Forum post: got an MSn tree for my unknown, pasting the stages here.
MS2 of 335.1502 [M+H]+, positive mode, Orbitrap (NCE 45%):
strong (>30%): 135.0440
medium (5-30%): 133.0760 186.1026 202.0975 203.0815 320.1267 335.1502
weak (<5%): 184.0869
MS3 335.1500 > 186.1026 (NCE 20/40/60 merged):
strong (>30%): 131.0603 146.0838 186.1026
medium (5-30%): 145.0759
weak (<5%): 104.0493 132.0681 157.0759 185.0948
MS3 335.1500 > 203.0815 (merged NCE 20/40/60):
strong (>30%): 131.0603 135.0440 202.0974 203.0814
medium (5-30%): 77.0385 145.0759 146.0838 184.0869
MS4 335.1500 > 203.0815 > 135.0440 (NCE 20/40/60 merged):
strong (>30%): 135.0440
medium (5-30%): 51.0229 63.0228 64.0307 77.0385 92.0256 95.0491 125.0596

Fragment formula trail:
C19H19N4O2+ -(C8H8N2)-> C11H11N2O2+
{"formula": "C19H18N4O2", "smiles": "COc1ccc(-c2nc(CCn3c(C)nc4ccccc43)no2)cc1"}
